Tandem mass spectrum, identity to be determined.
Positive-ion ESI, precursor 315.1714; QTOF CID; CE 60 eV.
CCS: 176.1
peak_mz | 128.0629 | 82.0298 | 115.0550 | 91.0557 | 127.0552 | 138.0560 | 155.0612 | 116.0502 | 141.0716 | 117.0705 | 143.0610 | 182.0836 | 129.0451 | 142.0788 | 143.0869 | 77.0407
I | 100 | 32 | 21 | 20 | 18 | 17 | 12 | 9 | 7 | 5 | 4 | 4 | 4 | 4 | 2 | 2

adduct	[M+H]+
formula	C18H22N2O3
smiles	CCc1onc(C)c1C(=O)NCC1CCOC1c1ccccc1
name	5-ethyl-3-methyl-N-{[(2R,3S)-2-phenyloxolan-3-yl]methyl}-1,2-oxazole-4-carboxamide
